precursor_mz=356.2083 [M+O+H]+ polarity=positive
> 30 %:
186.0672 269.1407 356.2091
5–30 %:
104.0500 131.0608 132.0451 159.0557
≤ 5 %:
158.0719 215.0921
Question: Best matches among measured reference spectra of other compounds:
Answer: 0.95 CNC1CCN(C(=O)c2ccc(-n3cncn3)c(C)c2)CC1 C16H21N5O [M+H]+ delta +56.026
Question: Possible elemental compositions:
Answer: C19H25N5O (+0.6 ppm), C16H31F2NO2S (+5.2 ppm), C15H33NO5S (-5.4 ppm), C13H27F2N5O3 (-6.2 ppm); 22 CHNOPSFCl formulas within 10 ppm
Question: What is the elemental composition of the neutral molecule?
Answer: C19H25N5O
Question: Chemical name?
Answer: 1-[3-methyl-4-(1H-1,2,4-triazol-1-yl)benzoyl]-4-(pyrrolidin-1-yl)piperidine
Question: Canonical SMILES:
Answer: Cc1cc(C(=O)N2CCC(N3CCCC3)CC2)ccc1-n1cncn1
Question: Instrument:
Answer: Bruker timsTOF Pro 2
Question: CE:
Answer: 20/40/60 eV combined
Question: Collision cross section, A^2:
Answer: 196.5
